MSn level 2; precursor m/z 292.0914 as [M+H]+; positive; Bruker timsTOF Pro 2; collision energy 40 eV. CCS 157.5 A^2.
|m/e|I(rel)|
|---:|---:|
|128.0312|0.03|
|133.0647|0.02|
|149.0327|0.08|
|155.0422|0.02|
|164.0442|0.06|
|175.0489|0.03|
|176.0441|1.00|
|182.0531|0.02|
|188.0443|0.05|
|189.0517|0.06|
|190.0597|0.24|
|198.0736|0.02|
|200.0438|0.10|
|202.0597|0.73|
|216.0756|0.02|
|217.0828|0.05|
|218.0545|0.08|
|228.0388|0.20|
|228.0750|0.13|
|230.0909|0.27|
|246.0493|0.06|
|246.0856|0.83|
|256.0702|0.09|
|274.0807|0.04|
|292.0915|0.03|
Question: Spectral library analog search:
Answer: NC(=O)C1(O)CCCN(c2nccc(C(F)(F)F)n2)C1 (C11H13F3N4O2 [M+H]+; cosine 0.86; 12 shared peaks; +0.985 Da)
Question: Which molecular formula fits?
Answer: C11H12F3N3O3
Question: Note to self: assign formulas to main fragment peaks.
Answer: 246.0856 C10H11F3N3O+, 230.0909 C10H11F3N3+, 202.0597 C8H7F3N3+, 190.0597 C7H7F3N3+, 176.0441 C6H5F3N3+
Question: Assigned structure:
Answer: O=C(O)C1(O)CCCN(c2ccc(C(F)(F)F)nn2)C1
